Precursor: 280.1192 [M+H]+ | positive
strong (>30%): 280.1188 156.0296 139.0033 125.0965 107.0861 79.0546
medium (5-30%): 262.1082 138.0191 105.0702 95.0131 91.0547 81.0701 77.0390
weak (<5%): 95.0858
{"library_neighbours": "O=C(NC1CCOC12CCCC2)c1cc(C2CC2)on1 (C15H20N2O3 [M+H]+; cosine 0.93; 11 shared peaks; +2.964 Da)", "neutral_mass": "279.1107", "formula": "C14H17NO5", "fragments": "156.0296 C6H6NO4+, 139.0033 C6H3O4+, 107.0861 C8H11+", "groups": "carboxylic acid; amide; furan", "smiles": "O=C(O)c1ccc(C(=O)NC2CCCC3OCCC23)o1", "name": "5-[(octahydro-1-benzofuran-4-yl)carbamoyl]furan-2-carboxylic acid", "instrument": "Bruker timsTOF Pro 2", "collision_energy": "20/40/60 eV combined"}
